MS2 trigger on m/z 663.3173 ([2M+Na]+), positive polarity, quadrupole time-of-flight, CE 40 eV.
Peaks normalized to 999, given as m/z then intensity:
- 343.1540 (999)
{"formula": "C19H20N4O", "rdbe": "12"}
